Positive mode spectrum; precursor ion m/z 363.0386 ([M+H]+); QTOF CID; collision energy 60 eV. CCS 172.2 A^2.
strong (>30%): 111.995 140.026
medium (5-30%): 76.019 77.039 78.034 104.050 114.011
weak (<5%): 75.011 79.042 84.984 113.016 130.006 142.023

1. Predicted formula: C14H13ClF2N2O3S
2. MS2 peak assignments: 140.026 C7H7ClN+; 111.995 C5H3ClN+; 104.050 C7H6N+; 78.034 C5H4N+; 77.039 C6H5+
3. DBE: 8
4. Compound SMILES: CC(NS(=O)(=O)c1ccccc1OC(F)F)c1ccc(Cl)cn1
